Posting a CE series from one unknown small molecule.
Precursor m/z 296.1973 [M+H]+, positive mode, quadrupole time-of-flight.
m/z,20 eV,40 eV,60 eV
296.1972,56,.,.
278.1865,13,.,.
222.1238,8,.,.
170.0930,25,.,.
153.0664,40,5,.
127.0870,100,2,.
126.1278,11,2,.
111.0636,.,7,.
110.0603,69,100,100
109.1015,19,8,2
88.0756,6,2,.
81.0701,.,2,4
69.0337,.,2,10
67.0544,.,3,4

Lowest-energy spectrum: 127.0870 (C6H11N2O+) on top. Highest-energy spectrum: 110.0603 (C6H8NO+) on top.
Formula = C15H25N3O3
Smiles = Cc1nc(CNC(=O)NC2CC(C)(C)OC2(C)C)oc1C
Name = 3-[(4,5-dimethyl-1,3-oxazol-2-yl)methyl]-1-(2,2,5,5-tetramethyloxolan-3-yl)urea
